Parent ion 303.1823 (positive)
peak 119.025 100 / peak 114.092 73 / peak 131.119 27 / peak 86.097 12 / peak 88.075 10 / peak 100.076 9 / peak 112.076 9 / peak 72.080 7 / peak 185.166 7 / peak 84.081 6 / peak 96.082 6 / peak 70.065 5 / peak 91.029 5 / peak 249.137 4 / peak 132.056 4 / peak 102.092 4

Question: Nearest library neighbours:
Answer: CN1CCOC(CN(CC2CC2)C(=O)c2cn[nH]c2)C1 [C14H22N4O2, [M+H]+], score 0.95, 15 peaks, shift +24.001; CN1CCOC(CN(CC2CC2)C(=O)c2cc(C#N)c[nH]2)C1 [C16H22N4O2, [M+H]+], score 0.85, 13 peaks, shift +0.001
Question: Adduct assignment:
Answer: [M+H]+
Question: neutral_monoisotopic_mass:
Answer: 302.1743
Question: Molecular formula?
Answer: C16H22N4O2
Question: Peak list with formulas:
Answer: 131.119 C6H15N2O+, 119.025 C6H3N2O+, 114.092 C6H12NO+, 88.075 C4H10NO+, 86.097 C5H12N+
Question: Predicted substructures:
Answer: amide; tertiary amine; nitrile; morpholine
Question: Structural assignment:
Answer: CN1CCOC(CN(CC2CC2)C(=O)c2c[nH]c(C#N)c2)C1
Question: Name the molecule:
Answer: 5-cyano-N-(cyclopropylmethyl)-N-[(4-methylmorpholin-2-yl)methyl]-1H-pyrrole-3-carboxamide
Question: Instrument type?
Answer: Bruker timsTOF Pro 2
Question: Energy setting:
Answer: 40 eV
Question: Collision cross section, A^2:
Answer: 175.8
